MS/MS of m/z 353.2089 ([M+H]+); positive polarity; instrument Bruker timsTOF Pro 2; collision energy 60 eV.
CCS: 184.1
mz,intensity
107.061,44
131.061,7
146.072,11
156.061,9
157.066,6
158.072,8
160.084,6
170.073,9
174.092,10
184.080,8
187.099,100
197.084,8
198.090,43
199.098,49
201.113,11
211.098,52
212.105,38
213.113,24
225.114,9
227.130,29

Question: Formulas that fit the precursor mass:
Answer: C16H33O6P (+0.4 ppm), C19H24N6O (+1.3 ppm), C18H37ClS2 (-2.5 ppm), C16H30F2N2O2S (+5.7 ppm); 37 CHNOPSFCl formulas within 10 ppm
Question: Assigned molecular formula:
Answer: C19H24N6O
Question: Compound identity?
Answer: 2-methyl-2-{4-[4-(1-methyl-1H-pyrazol-4-yl)pyrimidin-2-yl]piperidine-1-carbonyl}butanenitrile
Question: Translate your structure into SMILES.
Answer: CCC(C)(C#N)C(=O)N1CCC(c2nccc(-c3cnn(C)c3)n2)CC1
